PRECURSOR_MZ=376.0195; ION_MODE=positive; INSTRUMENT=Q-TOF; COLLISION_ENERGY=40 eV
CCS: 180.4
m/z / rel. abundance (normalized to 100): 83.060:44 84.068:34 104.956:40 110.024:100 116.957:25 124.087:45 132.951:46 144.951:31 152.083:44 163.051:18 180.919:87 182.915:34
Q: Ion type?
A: [M+H]+
Q: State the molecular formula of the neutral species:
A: C13H14ClN3O4S2
Q: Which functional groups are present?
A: amide; sulfonamide; piperazine; thiophene; aryl chloride
Q: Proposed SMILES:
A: Cc1cc(C(=O)N2CCN(S(=O)(=O)c3ccc(Cl)s3)CC2)no1
